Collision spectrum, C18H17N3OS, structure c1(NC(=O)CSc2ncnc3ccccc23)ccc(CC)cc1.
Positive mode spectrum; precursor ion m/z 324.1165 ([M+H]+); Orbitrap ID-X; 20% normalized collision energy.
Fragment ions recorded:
Intense	324.1169 [C18H18N3OS+]
Moderate	177.0482 [C9H9N2S+], 203.0275 [C10H7N2OS+]
Faint	147.0552, 163.0326 [C8H7N2S+], 178.0686 [C10H12NS+]
